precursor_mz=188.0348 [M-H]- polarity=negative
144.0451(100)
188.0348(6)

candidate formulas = C8H9F2NS (-1.6 ppm), C5H8ClN5O (+1.8 ppm), C10H7NO3 (-2.7 ppm); 4 CHNOPSFCl formulas within 5 ppm
formula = C10H7NO3
fragments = 144.0451 C9H6NO-
class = Quinolines and derivatives / Quinoline carboxylic acids
np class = Alkaloids; Anthranilic acid alkaloids
smiles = c1ccc2[nH]c(C(=O)O)cc(=O)c2c1
name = kynurenic acid
instrument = Orbitrap ID-X
collision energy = NCE 20
